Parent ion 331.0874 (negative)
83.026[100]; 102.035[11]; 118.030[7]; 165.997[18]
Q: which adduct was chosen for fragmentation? [M-H]-
How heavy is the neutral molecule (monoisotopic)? 332.0943
Formulas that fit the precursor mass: C15H16N4O3S (+1.1 ppm), C10H11F3N8O2 (-3.1 ppm), C13H21N2O4PS (-3.9 ppm), C12H26Cl2N2S2 (+9.7 ppm); 80 CHNOPSFCl formulas within 10 ppm
Formula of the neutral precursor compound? C15H16N4O3S
Deduce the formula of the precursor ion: C15H15N4O3S-
Mass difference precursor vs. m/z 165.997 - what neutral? C8H11N3O
What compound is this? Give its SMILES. Cc1nc(C2(NS(=O)(=O)c3ccc(C#N)cc3)CCCC2)no1
Exam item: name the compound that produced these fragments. 4-cyano-N-[1-(5-methyl-1,2,4-oxadiazol-3-yl)cyclopentyl]benzene-1-sulfonamide
Instrument: Bruker timsTOF Pro 2
Energy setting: stepped 20/40/60 eV
CCS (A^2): 170.2
